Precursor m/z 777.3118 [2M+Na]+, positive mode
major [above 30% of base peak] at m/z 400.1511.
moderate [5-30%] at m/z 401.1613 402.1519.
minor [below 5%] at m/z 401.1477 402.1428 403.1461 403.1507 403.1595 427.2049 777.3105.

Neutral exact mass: 377.1619
Elemental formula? C18H24ClN5O2
Deduce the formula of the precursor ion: C36H48Cl2N10NaO4+
Instrument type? Bruker timsTOF Pro 2
Collision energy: 20 eV
CCS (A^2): 266.1
